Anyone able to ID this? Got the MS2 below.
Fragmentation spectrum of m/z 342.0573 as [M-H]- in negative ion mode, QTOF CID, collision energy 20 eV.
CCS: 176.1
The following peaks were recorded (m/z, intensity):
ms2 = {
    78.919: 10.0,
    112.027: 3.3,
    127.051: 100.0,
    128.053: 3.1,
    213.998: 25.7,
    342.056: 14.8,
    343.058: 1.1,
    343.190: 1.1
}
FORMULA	C12H18BrN5O2
GROUPS	amide; aniline nitrogen; pyrimidine; aryl bromide
SMILES	N(C(=O)c1nc(NC(C)C)ncc1Br)C(C)C(=O)NC
